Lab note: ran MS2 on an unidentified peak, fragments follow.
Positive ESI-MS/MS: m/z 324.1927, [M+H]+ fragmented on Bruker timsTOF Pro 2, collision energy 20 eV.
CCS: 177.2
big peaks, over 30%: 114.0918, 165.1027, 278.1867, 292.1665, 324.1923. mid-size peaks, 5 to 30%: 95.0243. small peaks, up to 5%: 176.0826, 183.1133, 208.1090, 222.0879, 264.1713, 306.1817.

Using [M+H]+, the arithmetic 324.1927 - 1.0073 gives 323.1854 Da for M.
A 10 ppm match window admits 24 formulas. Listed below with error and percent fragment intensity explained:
C9H25N9O2S +0.7 ppm, 75%
C16H25N3O4 +2.8 ppm, 100%
C9H22FN9O3 +7.6 ppm, 75%
The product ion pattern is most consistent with C16H25N3O4 (mass error +2.8 ppm, RDBE 6).
Breaking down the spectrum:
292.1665 C15H22N3O3+, loss of methanol (CH4O)
278.1867 C15H24N3O2+, loss of formic acid (or H2O + CO) (CH2O2)
208.1090 C10H14N3O2+, loss of C6H12O2
165.1027 C9H13N2O+, loss of C7H13NO3
114.0918 C6H12NO+, loss of C10H14N2O3
95.0243 C4H3N2O+, loss of C12H23NO3
Interpreted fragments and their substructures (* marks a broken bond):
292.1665 *CC1(C(=O)O)CCCN1C(=O)c1ccn(C(CC)CC)n1
278.1867 *C1(COC)CCCN1C(=O)c1ccn(C(CC)CC)n1
208.1090 *n1ccc(C(=O)N2CCCC2(*)COC)n1
165.1027 *C(=O)c1ccn(C(CC)CC)n1
Answer: C16H25N3O4, c1(C(=O)N2CCCC2(COC)C(=O)O)ccn(C(CC)CC)n1
